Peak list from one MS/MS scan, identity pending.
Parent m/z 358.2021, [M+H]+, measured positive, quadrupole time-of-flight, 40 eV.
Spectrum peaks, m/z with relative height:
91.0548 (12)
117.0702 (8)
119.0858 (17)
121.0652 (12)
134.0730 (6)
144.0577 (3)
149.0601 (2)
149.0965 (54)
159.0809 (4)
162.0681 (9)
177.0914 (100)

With [M+H]+ as the ion type, we get M = 358.2021 - 1.0073 = 357.1948.
Accurate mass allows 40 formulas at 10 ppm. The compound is C21H27NO4 (+2.3 ppm, 9 rings plus double bonds).
Fragments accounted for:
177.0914 C11H13O2+, loss of C10H15NO2
162.0681 C10H10O2+, loss of C11H18NO2
149.0965 C10H13O+, loss of C11H15NO3
121.0652 C8H9O+, loss of C13H19NO3
119.0858 C9H11+, loss of C12H17NO4
117.0702 C9H9+, loss of C12H19NO4
91.0548 C7H7+, loss of C14H21NO4; benzyl/tropylium
Pieces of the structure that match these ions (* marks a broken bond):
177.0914 *Cc1cc(OC)cc2c1OC(C)C2
162.0681 *c1cc(OC)cc2c1OC(C)C2
149.0965 *Cc1cc(*)cc2c1OC(C)C2
121.0652 *Cc1ccccc1OC
We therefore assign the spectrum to COc1cc2c(c(CN(CCO)Cc3ccccc3OC)c1)OC(C)C2, a compound of formula C21H27NO4.
